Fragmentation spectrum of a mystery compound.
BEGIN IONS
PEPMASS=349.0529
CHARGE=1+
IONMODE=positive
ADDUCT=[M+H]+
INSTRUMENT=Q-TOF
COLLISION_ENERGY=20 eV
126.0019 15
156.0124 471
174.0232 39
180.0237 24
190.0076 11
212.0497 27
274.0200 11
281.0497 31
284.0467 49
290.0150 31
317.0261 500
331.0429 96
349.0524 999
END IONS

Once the [M+H]+ adduct is accounted for, M = 349.0529 - 1.0073 = 348.0456 Da.
Accurate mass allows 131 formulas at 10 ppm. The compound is C15H13ClN4O2S (+2.4 ppm, 11 rings plus double bonds).
Can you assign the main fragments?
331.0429 C15H12ClN4OS+, loss of water (H2O)
317.0261 C14H10ClN4OS+, loss of methanol (CH4O)
284.0467 C14H10N3O2S+, loss of CH4ClN
281.0497 C14H9N4OS+, loss of CH5ClO
156.0124 C6H6NO2S+, loss of C9H8ClN3
Fragment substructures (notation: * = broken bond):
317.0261 *Cc1nc(C(=O)Nc2cnn(-c3ccccc3Cl)c2)cs1
281.0497 *Cc1nc(C(=O)Nc2cnn(-c3ccccc3*)c2)cs1
156.0124 *C(=O)c1csc(COC)n1
Everything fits N-[1-(2-chlorophenyl)-1H-pyrazol-4-yl]-2-(methoxymethyl)-1,3-thiazole-4-carboxamide, C15H13ClN4O2S, SMILES c1(NC(=O)c2csc(COC)n2)cnn(-c2ccccc2Cl)c1.
